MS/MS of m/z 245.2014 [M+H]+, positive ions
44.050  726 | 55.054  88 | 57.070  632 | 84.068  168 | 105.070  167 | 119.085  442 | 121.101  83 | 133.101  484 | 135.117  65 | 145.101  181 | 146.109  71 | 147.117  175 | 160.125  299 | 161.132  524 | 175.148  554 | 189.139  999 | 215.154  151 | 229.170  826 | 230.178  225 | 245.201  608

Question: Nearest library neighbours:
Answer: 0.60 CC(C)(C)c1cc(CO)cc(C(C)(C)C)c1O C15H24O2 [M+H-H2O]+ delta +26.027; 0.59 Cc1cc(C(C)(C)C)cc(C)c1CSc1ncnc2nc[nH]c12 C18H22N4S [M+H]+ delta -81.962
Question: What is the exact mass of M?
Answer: 244.1939
Question: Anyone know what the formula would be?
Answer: C16H24N2
Question: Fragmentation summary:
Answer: 229.170 C15H21N2+; 189.139 C12H17N2+; 175.148 C13H19+; 57.070 C4H9+; 44.050 C2H6N+
Question: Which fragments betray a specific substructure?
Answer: 57.070 = butyl cation
Question: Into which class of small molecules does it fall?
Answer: Benzene and substituted derivatives / Phenylpropanes
Question: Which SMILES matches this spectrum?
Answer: Cc1cc(C(C)(C)C)cc(C)c1CC1=NCCN1
Question: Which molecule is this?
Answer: xylometazoline
Question: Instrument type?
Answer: Orbitrap ID-X
Question: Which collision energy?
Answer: NCE 60
